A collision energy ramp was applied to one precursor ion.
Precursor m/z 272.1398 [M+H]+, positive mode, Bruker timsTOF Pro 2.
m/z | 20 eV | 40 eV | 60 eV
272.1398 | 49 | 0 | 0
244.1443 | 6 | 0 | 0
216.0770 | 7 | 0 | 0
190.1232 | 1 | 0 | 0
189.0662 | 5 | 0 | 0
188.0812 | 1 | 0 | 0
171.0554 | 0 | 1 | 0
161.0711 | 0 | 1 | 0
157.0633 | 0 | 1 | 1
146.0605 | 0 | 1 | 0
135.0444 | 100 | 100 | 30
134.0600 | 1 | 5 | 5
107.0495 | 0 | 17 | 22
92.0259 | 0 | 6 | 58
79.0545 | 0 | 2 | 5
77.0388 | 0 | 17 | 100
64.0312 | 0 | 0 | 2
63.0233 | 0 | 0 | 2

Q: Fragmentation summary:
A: 107.0495 C7H7O+; 92.0259 C4H2N3+; 77.0388 C6H5+
Q: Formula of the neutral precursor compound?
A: C15H17N3O2
Q: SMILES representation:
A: COc1ccc(-c2nc(C#N)c(NCC(C)C)o2)cc1
